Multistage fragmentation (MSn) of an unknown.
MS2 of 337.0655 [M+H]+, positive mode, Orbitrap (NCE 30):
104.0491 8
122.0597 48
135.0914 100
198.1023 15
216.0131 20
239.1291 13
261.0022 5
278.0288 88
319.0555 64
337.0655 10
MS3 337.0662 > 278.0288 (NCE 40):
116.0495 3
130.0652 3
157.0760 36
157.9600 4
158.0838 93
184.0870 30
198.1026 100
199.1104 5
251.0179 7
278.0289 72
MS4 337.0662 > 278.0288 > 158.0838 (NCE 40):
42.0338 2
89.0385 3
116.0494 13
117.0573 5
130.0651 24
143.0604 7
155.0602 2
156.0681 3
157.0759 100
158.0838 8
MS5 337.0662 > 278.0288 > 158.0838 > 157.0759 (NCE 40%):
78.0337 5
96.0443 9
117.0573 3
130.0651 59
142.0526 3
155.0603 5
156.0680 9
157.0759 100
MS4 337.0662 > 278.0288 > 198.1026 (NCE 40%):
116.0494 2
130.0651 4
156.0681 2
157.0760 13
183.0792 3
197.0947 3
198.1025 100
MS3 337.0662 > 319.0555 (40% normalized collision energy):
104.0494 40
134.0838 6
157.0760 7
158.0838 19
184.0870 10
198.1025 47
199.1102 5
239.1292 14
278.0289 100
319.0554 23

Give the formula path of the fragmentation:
C14H18BrN4O+ -(H2O)-> C14H16BrN4+
FORMULA	C14H17BrN4O
SMILES	c1ccc(C(O)CN(C)c2nc(C)nc(C)c2Br)cn1
